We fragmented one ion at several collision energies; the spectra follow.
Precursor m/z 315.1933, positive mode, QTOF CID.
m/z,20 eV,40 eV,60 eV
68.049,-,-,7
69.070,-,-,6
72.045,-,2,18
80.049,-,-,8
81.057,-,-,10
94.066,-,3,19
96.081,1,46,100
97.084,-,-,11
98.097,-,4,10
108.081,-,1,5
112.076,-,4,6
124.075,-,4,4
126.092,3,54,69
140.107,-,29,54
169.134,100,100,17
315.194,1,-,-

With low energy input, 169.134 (C9H17N2O+) is the prominent product ion; with high energy input, 96.081 (C6H10N+) is.
Question: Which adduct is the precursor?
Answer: [M+H]+
Question: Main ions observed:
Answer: 169.134 C9H17N2O+; 140.107 C8H14NO+; 126.092 C7H12NO+; 96.081 C6H10N+; 94.066 C6H8N+; 72.045 C3H6NO+
Question: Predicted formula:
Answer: C16H22N6O
Question: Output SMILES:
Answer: CCNC(=O)C1CCN(Cc2nnnn2-c2ccccc2)CC1
